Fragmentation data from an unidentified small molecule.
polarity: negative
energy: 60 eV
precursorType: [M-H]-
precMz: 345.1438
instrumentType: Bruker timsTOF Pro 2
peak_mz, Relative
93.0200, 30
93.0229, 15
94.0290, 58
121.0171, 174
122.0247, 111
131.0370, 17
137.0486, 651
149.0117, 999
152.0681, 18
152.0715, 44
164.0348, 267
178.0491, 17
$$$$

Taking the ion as [M-H]-, the neutral mass is 345.1438 + 1.0073 = 346.1511 Da.
Formula: C16H21F3N2O3, +1.9 ppm, RDBE 6 (one of 67 candidates at 10 ppm).
Can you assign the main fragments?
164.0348 C8H6NO3-, loss of C8H14F3N
152.0715 C8H10NO2-, loss of C8H10F3NO
137.0486 C7H7NO2-, loss of C9H13F3NO
94.0290 C5H4NO-, loss of C11H16F3NO2
93.0200 C5H3NO-, loss of C11H17F3NO2
For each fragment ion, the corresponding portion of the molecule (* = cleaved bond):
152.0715 *Nc1cc(OC)cc(OC)c1
The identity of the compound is C1CCN(CC(=O)Nc2cc(OC)cc(OC)c2)CC1C(F)(F)F, formula C16H21F3N2O3.
